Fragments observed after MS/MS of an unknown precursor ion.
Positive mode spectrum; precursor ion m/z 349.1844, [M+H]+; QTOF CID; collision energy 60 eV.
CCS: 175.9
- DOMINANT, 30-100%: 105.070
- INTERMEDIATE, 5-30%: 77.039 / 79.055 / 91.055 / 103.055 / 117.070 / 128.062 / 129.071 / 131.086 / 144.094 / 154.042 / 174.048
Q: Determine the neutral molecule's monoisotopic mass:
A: 348.1762
Q: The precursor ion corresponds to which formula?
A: C18H23F2N4O+
Q: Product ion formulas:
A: 174.048 C6H6F2N3O+; 154.042 C6H5FN3O+; 105.070 C8H9+
Q: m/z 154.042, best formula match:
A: C6H5FN3O+
Q: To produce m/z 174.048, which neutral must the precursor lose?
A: C12H17N
Q: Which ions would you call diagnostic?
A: 91.055 = benzyl/tropylium, 77.039 = phenyl
Q: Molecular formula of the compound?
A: C18H22F2N4O
Q: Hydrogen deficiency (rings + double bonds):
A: 9
Q: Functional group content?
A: urea; benzene ring; pyrrolidine; pyrazole
Q: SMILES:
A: Cc1ccccc1CC1CCCN1C(=O)Nc1ccn(CC(F)F)n1
Q: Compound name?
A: N-[1-(2,2-difluoroethyl)-1H-pyrazol-3-yl]-2-[(2-methylphenyl)methyl]pyrrolidine-1-carboxamide
